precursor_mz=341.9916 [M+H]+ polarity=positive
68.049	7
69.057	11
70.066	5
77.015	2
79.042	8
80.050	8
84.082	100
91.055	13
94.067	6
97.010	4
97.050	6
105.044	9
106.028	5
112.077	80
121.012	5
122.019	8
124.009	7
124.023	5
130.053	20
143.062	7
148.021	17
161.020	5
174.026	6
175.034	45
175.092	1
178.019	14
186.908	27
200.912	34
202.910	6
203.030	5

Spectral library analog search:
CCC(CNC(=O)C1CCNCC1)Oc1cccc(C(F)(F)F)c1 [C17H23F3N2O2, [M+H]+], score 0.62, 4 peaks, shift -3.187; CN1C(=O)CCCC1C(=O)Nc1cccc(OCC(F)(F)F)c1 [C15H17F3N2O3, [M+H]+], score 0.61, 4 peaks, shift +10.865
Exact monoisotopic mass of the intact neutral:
340.9834
Proposed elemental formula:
C12H12BrN3O2S
Assign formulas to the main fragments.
200.912 C5H2BrN2S+; 175.034 C9H7N2S+; 112.077 C6H10NO+; 105.044 C6H5N2+; 84.082 C5H10N+; 80.050 C5H6N+; 79.042 C5H5N+; 69.057 C4H7N+
Give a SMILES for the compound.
CNC(=O)C1(c2nc(-c3cc(Br)cs3)no2)CCC1
Instrument:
Bruker timsTOF Pro 2
Energy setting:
60 eV
Collision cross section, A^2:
171.7
